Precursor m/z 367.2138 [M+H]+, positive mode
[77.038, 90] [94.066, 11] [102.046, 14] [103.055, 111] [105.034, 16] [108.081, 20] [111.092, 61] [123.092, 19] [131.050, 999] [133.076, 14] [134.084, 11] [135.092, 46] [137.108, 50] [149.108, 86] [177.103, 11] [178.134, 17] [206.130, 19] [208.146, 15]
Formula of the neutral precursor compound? C21H26N4O2. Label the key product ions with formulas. 149.108 C9H13N2+; 131.050 C9H7O+; 111.092 C6H11N2+; 103.055 C8H7+; 77.038 C6H5+. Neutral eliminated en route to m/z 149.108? C12H14N2O2. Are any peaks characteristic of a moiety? 77.038 = phenyl. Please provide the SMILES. c1(C)nn(C)c(C)c1C1C(CNCc2cc3ccccc3o2)CC(=O)N1C. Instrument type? Bruker timsTOF Pro 2. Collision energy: 60 eV. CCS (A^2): 181.6.
